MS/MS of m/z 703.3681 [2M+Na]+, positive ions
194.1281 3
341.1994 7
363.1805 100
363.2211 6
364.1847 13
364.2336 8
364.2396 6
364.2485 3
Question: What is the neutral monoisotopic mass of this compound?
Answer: 340.1899
Question: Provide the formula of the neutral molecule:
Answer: C19H24N4O2
Question: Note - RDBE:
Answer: 10
Question: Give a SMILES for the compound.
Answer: Cc1cn2ccc(C(=O)N3CCCC(C(=O)NCC4CC4)C3)cc2n1
Question: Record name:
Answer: N-(cyclopropylmethyl)-1-{2-methylimidazo[1,2-a]pyridine-7-carbonyl}piperidine-3-carboxamide
Question: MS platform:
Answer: Bruker timsTOF Pro 2
Question: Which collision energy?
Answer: stepped 20/40/60 eV
Question: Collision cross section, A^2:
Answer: 263.0
